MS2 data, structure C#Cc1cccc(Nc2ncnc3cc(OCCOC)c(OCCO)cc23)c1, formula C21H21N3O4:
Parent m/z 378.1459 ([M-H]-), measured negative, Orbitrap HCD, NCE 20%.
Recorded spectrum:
378.1440(100) 334.1179(35) 333.1101(29) 302.0921(6) [C18H12N3O2-] 276.0765(2) [C16H10N3O2-] 275.0688(2)
